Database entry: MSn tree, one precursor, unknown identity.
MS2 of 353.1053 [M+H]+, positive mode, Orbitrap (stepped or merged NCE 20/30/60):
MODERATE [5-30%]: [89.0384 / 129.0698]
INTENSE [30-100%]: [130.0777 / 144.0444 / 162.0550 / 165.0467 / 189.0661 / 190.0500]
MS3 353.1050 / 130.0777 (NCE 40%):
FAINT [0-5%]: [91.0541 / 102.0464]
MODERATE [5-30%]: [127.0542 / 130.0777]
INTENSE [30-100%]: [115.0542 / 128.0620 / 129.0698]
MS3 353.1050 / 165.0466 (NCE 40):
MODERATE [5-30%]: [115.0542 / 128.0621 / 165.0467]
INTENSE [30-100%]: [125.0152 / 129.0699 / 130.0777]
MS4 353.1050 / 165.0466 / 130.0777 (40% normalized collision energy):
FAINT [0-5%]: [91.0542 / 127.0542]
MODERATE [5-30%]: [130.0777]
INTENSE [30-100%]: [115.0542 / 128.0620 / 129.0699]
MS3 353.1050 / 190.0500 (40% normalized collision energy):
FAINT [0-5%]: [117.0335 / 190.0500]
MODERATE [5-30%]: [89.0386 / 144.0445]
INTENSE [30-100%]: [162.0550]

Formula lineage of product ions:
C20H18ClN2O2+, minus C10H8ClN2O2 gives C10H10+
C20H18ClN2O2+, minus C10H8N2O2 gives C10H10Cl+, minus Cl gives C10H10+
1. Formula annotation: C20H17ClN2O2
2. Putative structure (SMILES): O=C(NC1CC(c2cccc(Cl)c2)C1)c1cc2ccccc2c(=O)[nH]1
